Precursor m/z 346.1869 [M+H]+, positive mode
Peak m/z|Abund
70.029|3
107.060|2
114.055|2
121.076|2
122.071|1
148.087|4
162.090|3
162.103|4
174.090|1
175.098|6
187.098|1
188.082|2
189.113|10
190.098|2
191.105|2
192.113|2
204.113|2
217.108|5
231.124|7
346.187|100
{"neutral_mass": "345.1801", "candidate_formulas": "C17H23N5O3 (-1.4 ppm), C16H31Cl2F2N (-1.6 ppm), C14H29F2NO4S (+3.2 ppm); 19 CHNOPSFCl formulas within 5 ppm", "formula": "C17H23N5O3", "rdbe": "9", "smiles": "n1c(C)cc(N2CCOC(C(=O)N3CCOCC3)C2)n2nc(C)cc12", "instrument": "Orbitrap ID-X", "collision_energy": "stepped or merged NCE 20/60"}
